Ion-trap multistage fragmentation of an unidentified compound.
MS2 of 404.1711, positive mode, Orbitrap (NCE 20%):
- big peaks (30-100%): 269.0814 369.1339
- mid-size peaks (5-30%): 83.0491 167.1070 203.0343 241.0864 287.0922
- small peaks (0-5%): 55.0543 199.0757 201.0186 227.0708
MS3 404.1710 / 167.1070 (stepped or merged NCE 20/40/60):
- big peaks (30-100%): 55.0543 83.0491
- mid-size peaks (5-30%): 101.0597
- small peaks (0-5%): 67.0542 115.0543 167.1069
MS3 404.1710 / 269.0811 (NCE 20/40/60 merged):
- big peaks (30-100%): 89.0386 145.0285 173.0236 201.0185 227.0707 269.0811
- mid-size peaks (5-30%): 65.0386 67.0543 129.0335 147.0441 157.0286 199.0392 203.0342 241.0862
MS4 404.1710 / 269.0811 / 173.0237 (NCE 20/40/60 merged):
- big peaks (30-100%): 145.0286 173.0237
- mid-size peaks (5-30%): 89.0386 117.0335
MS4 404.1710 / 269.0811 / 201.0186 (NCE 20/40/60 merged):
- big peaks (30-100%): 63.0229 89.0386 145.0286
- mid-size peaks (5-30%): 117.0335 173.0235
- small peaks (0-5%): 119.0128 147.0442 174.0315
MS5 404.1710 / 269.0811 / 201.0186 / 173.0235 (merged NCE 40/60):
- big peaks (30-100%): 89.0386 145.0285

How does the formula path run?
C21H26NO7+, minus C11H11NO5 gives C10H15O2+
C21H26NO7+, minus C5H13NO3 gives C16H13O4+, minus C6H8O gives C10H5O3+
C21H26NO7+, minus C5H13NO3 gives C16H13O4+, minus C5H8 gives C11H5O4+, minus CO gives C10H5O3+
{"adduct": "[M+NH4]+", "formula": "C21H22O7", "name": "Tomasin", "smiles": "CC=C(C)C(=O)OC(COc1c2occc2cc2ccc(=O)oc12)C(C)(C)O"}
